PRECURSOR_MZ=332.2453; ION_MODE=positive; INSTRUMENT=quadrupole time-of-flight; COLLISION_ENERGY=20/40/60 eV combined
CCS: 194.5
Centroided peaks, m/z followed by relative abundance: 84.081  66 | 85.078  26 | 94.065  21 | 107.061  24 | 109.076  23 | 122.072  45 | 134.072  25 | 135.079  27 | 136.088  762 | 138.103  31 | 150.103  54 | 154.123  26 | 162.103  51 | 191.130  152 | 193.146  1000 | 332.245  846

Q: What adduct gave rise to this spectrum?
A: [M+H]+
Q: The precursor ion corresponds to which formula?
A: C18H30N5O+
Q: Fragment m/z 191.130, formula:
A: C10H15N4+
Q: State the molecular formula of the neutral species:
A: C18H29N5O
Q: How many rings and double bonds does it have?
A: 7
Q: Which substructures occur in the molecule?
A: tertiary amine, aniline nitrogen, piperazine, morpholine, pyrimidine
Q: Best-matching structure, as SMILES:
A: CN1CCN(c2ncc(CN3CCOC4(CCCC4)C3)cn2)CC1
Q: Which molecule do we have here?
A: 9-{[2-(4-methylpiperazin-1-yl)pyrimidin-5-yl]methyl}-6-oxa-9-azaspiro[4.5]decane
